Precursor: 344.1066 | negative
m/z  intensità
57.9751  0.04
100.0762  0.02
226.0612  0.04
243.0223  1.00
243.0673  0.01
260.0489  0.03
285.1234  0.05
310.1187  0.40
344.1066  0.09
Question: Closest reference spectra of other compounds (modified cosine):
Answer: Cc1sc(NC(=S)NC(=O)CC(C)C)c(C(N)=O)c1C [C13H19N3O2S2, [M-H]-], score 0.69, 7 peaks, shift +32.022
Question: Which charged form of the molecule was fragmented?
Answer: [M-H]-
Question: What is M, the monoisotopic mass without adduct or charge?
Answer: 345.1147
Question: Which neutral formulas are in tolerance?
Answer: C12H19F4N3O2S (+1.3 ppm), C17H19N3O3S (-2.4 ppm), C17H16F5NO (-3.9 ppm); 37 CHNOPSFCl formulas within 5 ppm
Question: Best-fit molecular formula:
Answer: C17H19N3O3S
Question: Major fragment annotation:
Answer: 260.0489 C12H10N3O2S-, 243.0223 C12H7N2O2S-, 57.9751 CNS-
Question: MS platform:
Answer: Orbitrap ID-X
Question: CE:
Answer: NCE 15
